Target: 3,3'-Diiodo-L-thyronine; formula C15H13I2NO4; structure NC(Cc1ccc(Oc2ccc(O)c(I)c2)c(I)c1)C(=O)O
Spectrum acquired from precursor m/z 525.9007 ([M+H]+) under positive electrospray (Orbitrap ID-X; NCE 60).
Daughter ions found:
big peaks (above 30% of base peak): 91.054 [C7H7+] 118.065 [C8H8N+] 134.060 [C8H8NO+] 157.065 181.065 185.060 244.971 [C8H8IN+] 311.966 [C12H9IO2+]
